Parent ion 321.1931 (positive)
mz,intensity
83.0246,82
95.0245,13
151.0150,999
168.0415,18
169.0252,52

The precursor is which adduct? [M+H]+
Formulas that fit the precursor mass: C13H25FN4O4 (-0.5 ppm), C16H24N4O3 (+3.1 ppm), C14H21FN8 (-4.7 ppm), C21H24N2O (-9.5 ppm); 19 CHNOPSFCl formulas within 10 ppm
Q: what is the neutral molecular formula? C16H24N4O3
Give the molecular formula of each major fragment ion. 151.0150 C6H3N2O3+
Functional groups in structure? amide; pyrazole
Any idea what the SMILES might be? Cn1nc(C(=O)NC2(C)CCC2)c(O)c1C(=O)NC1(C)CCC1
Instrument: Bruker timsTOF Pro 2
Energy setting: 60 eV
